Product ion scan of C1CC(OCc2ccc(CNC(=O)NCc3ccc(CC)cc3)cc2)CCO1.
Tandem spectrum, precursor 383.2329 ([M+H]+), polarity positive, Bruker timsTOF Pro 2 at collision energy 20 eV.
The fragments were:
strong (>30%): 238.160 281.166
medium (5-30%): 105.070 119.086 134.097 176.095 221.133
weak (<5%): 133.089 163.087 175.087
CCS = 205.4
